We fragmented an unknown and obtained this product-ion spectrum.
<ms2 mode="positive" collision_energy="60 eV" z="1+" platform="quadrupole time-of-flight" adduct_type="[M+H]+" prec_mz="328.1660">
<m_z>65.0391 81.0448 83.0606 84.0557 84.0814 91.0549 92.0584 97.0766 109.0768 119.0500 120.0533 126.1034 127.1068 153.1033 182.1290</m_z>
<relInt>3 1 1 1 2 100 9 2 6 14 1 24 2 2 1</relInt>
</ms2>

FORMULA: C18H21N3O3
NAME: 1-(2,3-dihydro-1-benzofuran-3-carbonyl)-3-(5-ethyl-1,2,4-oxadiazol-3-yl)piperidine
SMILES: n1oc(CC)nc1C1CCCN(C(=O)C2COc3ccccc32)C1
